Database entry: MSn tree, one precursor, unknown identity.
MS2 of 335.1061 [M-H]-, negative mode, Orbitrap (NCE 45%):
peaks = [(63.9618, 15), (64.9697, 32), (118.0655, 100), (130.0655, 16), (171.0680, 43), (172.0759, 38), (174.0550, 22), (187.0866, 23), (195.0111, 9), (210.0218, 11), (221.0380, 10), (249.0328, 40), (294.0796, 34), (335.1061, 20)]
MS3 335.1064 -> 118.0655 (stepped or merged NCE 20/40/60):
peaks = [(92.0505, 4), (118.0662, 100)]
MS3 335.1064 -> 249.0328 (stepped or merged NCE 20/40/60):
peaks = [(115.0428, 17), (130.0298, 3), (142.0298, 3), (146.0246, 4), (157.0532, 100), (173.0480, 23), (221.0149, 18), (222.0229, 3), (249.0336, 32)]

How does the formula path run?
C16H19N2O4S- -(C5H10O)-> C11H9N2O3S-
Formula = C16H20N2O4S
Name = 4-(3,5-DIMETHYL-1,2-OXAZOL-4-YL)-N-[(OXOLAN-2-YL)METHYL]BENZENE-1-SULFONAMIDE
Smiles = Cc1noc(C)c1-c1ccc(S(=O)(=O)NCC2CCCO2)cc1
